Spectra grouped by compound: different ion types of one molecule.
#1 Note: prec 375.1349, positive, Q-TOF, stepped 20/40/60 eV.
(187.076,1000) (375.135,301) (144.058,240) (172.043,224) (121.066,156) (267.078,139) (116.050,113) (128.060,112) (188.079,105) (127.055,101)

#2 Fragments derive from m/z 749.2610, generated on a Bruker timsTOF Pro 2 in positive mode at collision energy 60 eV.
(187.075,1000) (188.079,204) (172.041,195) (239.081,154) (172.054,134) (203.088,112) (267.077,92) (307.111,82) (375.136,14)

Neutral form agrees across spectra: 374.1276 from 375.1349 as [M+H]+; 374.1269 from 749.2610 as [2M+H]+.
Formula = C22H18N2O4
Fragments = from the [M+H]+ precursor, 267.078 C15H11N2O3+, 187.076 C12H11O2+, 144.058 C10H8O+, 121.066 C8H9O+, 116.050 C8H6N+
Smiles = COc1ccc(C(NC(=O)c2cc(O)nc3ccccc23)c2ccco2)cc1
